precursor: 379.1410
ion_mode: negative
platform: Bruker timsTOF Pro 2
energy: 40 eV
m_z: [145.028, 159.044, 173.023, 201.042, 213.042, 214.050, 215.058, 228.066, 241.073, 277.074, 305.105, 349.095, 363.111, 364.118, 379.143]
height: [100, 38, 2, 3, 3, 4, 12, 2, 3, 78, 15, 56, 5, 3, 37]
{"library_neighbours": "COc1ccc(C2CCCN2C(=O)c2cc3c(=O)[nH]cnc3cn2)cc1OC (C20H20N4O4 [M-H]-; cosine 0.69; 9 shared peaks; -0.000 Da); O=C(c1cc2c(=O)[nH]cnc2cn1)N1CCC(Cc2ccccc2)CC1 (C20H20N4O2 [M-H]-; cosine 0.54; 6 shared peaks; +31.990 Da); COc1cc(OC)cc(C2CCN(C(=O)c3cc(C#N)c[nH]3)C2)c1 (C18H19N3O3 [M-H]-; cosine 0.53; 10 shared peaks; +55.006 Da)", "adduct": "[M-H]-", "formula": "C20H20N4O4", "rdbe": "13", "smiles": "COc1ccc(OC)c(C2CCCN2C(=O)c2cc3c(=O)[nH]cnc3cn2)c1"}
